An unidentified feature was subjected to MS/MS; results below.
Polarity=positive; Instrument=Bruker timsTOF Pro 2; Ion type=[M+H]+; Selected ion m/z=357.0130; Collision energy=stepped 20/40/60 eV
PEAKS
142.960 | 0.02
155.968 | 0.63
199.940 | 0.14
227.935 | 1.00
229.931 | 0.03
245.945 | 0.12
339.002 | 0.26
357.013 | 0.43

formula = C14H13ClN2O3S2
smiles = O=C(O)C1CCCN(C(=O)c2csc(-c3ccc(Cl)s3)n2)C1
name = (3R)-1-[2-(5-chlorothiophen-2-yl)-1,3-thiazole-4-carbonyl]piperidine-3-carboxylic acid
